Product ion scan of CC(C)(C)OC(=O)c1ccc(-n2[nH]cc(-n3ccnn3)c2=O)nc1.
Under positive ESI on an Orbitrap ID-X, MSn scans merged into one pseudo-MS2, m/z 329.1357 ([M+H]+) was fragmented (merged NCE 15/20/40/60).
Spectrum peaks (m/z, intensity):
273.0734   100
204.0406   24
165.0296   20
164.0455   21
140.0342   31
119.0855   88
117.0699   15
96.0806   12
95.0491   17
91.0542   46
65.0386   22
